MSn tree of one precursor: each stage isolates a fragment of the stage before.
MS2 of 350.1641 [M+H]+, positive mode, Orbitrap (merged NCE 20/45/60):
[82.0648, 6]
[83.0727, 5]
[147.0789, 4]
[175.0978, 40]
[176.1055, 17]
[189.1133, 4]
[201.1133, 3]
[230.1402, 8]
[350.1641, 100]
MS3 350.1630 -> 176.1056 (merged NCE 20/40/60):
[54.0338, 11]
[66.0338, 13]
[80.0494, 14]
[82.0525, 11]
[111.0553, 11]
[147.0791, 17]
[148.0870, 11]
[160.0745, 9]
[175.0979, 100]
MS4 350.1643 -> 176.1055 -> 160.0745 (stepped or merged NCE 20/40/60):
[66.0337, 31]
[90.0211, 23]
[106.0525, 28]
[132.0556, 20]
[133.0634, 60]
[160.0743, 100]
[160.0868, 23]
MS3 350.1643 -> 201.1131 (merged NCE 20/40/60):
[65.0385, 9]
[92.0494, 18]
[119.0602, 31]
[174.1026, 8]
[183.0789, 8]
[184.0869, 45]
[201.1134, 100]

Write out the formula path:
C16H24N5O2S+ -(C7H12NO2S)-> C9H12N4+ -(CH4)-> C8H8N4+
C16H24N5O2S+ -(C5H11NO2S)-> C11H13N4+
formula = C16H23N5O2S
name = N-(1-{2,5-dimethylpyrazolo[1,5-a]pyrimidin-7-yl}pyrrolidin-3-yl)-N-methylcyclopropanesulfonamide
smiles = Cc1cc(N2CCC(N(C)S(=O)(=O)C3CC3)C2)n2nc(C)cc2n1
